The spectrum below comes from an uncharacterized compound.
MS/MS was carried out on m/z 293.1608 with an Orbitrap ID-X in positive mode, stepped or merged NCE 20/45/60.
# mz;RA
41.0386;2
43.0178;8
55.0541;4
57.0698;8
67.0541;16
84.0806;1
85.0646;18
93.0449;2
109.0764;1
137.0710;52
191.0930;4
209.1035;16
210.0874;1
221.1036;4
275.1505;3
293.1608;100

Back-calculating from [M+H]+, 293.1608 - 1.0073 yields a neutral mass of 292.1535 Da.
There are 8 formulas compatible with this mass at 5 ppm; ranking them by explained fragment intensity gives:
C14H20N4O3 -0.1 ppm, 100%
C8H21N8O2P +3.5 ppm, 100%
C9H21ClN8O +2.9 ppm, 59%
C14H28O2S2 +1.5 ppm, 58%
Equal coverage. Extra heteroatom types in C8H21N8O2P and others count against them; C14H20N4O3 stands (-0.1 ppm, RDBE 7).
Peak-by-peak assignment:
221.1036 C10H13N4O2+, loss of C4H8O
209.1035 C9H13N4O2+, loss of C5H8O
85.0646 C5H9O+, loss of C9H12N4O2
67.0541 C5H7+, loss of C9H14N4O3
57.0698 C4H9+, loss of C10H12N4O3; butyl cation
55.0541 C4H7+, loss of C10H14N4O3
43.0178 C2H3O+, loss of C12H18N4O2
Cleavage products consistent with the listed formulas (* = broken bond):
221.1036 *CNC(=O)c1cc(N2CCOCC2)ncn1
209.1035 *NC(=O)c1cc(N2CCOCC2)ncn1
85.0646 *CC1CCCO1
These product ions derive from O=C(NCC1CCCO1)c1cc(N2CCOCC2)ncn1, molecular formula C14H20N4O3.
